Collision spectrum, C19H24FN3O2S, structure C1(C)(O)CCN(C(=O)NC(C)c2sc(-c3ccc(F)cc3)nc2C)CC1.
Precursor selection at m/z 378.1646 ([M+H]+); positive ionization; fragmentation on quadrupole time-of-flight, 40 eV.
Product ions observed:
Peak m/z = 194.0444 220.0588 263.0655
Height = 9 19 100
label = [C10H9FNS+] [C12H11FNS+] [C13H12FN2OS+]
